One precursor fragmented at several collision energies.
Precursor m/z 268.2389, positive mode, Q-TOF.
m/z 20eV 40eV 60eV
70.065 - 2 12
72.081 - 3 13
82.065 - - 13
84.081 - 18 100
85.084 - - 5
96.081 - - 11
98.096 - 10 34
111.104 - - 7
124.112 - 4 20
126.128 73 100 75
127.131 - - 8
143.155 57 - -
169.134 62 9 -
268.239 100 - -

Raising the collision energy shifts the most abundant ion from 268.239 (C15H30N3O+) to 84.081 (C5H10N+).
State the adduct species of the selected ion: [M+H]+
Major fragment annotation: 169.134 C9H17N2O+; 143.155 C8H19N2+; 126.128 C8H16N+; 124.112 C8H14N+; 98.096 C6H12N+; 96.081 C6H10N+; 84.081 C5H10N+; 82.065 C5H8N+
What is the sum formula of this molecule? C15H29N3O
Translate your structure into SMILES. C1CN(CCC)CCC1NC(=O)NC(CC)CC=C
